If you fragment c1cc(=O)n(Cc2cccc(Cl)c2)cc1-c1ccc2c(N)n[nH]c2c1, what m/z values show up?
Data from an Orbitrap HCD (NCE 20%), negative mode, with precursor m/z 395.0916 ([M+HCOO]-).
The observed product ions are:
44.998 7; 349.084 100; 359.021 6
